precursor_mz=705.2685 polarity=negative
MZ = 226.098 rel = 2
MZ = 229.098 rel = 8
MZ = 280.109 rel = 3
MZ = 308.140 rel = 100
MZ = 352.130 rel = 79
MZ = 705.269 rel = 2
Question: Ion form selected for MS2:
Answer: [2M-H]-
Question: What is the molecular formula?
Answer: C19H19N3O4
Question: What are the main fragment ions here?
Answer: 352.130 C19H18N3O4-; 308.140 C18H18N3O2-; 229.098 C13H13N2O2-
Question: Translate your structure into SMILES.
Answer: O=C(Nc1cccc(CNC(=O)C2(C(=O)O)CCC2)c1)c1ccncc1
Question: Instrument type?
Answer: Bruker timsTOF Pro 2
Question: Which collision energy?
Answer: 20/40/60 eV combined
Question: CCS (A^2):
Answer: 247.3
